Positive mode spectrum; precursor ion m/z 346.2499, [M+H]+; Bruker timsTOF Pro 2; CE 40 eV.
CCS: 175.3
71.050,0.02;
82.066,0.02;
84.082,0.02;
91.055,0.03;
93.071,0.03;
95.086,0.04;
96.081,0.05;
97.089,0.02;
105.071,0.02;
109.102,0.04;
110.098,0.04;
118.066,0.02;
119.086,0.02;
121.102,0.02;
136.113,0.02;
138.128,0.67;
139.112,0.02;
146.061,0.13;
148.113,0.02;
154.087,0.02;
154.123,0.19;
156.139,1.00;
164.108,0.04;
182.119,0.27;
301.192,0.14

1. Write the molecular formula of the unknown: C20H31N3O2
2. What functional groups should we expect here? tertiary amine, urea, benzene ring, piperidine
3. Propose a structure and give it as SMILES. CN(C)Cc1ccc(CNC(=O)N2CCC(C3CCCO3)CC2)cc1
